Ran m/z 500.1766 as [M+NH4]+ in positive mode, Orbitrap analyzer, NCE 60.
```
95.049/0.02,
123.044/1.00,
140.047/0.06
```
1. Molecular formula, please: C22H26O12
2. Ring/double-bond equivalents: 10
3. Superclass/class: Tannins / Hydrolyzable tannins
4. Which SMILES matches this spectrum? O=C(OCc1ccc(OC2OC(CO)C(O)C(O)C2O)c(O)c1)c1cc(OC)c(O)c(OC)c1
